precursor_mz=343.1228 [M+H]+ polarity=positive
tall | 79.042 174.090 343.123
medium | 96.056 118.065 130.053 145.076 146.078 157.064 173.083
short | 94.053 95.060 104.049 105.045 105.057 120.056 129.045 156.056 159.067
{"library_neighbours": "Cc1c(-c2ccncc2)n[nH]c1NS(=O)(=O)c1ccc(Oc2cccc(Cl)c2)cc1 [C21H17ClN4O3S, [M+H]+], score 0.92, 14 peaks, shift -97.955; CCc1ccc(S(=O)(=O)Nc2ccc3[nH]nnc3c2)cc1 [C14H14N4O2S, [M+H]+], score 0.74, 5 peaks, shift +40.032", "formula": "C17H18N4O2S", "fragments": "173.083 C9H9N4+, 156.056 C9H6N3+, 96.056 C4H6N3+, 79.042 C5H5N+", "name": "2,5-dimethyl-N-[4-methyl-3-(pyridin-4-yl)-1H-pyrazol-5-yl]benzene-1-sulfonamide", "smiles": "Cc1ccc(C)c(S(=O)(=O)Nc2[nH]nc(-c3ccncc3)c2C)c1", "instrument": "Bruker timsTOF Pro 2", "collision_energy": "stepped 20/40/60 eV", "ccs": "185.9"}
